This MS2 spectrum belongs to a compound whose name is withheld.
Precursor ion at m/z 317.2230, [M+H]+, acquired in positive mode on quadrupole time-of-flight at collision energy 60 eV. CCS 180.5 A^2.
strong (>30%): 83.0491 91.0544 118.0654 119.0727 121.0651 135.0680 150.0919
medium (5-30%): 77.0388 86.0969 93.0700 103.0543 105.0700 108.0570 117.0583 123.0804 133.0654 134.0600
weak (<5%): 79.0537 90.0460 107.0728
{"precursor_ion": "C19H29N2O2+", "fragments": "150.0919 C9H12NO+, 135.0680 C8H9NO+, 121.0651 C8H9O+, 118.0654 C8H8N+, 83.0491 C5H7O+", "formula": "C19H28N2O2", "groups": "amide, methoxy, tertiary amine, benzene ring, piperidine", "smiles": "COc1ccc(C(CNC(=O)C2CC2C)N2CCCCC2)cc1"}
